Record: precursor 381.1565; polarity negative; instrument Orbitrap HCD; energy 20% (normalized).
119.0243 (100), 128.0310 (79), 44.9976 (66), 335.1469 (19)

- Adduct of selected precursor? [M+HCOO]-
- Molecule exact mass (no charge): 336.1586
- So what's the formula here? C19H20N4O2
- Detected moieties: nitrile, urea, benzene ring, pyridine, piperidine
- Translate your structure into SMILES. N(C(=O)N1CCC(Oc2ncccc2C#N)CC1)c1cccc(C)c1
